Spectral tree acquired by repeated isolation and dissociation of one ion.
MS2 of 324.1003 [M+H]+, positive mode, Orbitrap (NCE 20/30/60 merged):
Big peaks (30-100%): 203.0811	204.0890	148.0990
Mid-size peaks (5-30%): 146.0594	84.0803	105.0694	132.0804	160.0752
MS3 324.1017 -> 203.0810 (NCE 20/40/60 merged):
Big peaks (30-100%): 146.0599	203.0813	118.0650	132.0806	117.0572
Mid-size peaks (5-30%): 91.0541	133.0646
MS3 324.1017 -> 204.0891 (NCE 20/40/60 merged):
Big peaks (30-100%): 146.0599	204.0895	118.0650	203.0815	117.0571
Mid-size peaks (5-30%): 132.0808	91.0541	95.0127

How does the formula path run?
C14H18N3O4S+ -(C3H7NO2S)-> C11H11N2O2+
C14H18N3O4S+ -(C3H6NO2S)-> C11H12N2O2+
1. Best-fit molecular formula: C14H17N3O4S
2. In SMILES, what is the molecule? O=C1CC(c2ccc(NS(=O)(=O)N3CCC3)cc2)CC(=O)N1
